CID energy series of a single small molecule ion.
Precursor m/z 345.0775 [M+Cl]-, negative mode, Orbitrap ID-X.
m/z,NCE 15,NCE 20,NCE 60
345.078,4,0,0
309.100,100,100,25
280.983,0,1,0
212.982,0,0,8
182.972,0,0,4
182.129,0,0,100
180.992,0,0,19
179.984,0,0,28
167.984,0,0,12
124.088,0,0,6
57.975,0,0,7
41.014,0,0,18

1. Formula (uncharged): C11H17F3N4OS
2. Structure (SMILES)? CC1(C)CN(CCNc2nc(C(F)(F)F)ns2)CCO1
